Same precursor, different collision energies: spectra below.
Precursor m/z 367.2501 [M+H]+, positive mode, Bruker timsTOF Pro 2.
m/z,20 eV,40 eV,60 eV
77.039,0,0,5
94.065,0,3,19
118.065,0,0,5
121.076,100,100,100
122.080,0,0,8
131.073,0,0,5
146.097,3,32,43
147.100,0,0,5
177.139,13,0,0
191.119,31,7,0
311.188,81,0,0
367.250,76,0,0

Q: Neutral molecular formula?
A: C22H30N4O
Q: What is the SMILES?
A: CC(C)(C)n1ncc2c1CCCC2NC(=O)CN1CCCc2ccccc21
Q: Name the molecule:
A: N-(1-tert-butyl-4,5,6,7-tetrahydro-1H-indazol-4-yl)-2-(1,2,3,4-tetrahydroquinolin-1-yl)acetamide
